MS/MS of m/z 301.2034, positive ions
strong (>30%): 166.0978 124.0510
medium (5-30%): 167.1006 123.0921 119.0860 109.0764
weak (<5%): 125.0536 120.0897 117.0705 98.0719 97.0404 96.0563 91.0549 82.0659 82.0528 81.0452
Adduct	[M+H]+
Candidate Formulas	C15H29N2O2P (-1.8 ppm), C17H24N4O (+3.7 ppm), C11H26F2N4O3 (-3.9 ppm), C12H24F4N4 (+8.0 ppm); 11 CHNOPSFCl formulas within 10 ppm
Formula	C17H24N4O
Diagnostic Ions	91.0549 = benzyl/tropylium
Name	3-[1-methyl-3-(propan-2-yl)-1H-pyrazol-4-yl]-1-[2-(2-methylphenyl)ethyl]urea
Smiles	Cc1ccccc1CCNC(=O)Nc1cn(C)nc1C(C)C
Instrument	Bruker timsTOF Pro 2
Collision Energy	40 eV
